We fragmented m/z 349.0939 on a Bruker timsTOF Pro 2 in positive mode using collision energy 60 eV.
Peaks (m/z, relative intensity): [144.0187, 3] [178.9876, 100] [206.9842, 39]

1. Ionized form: [M+H]+
2. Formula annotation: C15H16ClF3N2O2
3. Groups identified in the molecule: amide; benzene ring; piperidine; trifluoromethyl; aryl chloride
4. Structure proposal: CC1CCC(C(N)=O)CN1C(=O)c1cc(Cl)cc(C(F)(F)F)c1
